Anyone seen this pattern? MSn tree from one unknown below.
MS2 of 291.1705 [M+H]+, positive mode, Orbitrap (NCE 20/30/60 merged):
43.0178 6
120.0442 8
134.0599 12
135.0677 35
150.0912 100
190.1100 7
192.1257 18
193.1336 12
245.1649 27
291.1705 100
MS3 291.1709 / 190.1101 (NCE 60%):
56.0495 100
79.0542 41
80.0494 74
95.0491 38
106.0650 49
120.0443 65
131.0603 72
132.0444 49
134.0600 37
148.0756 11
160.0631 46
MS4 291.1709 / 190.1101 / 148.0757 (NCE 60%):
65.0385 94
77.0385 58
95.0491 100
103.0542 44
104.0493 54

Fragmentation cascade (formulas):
C16H23N2O3+, minus C5H9O2 gives C11H14N2O+, minus C2H4N gives C9H10NO+
formula: C16H22N2O3
smiles: COc1ccccc1N1CCN(C(C(=O)O)C2CC2)CC1
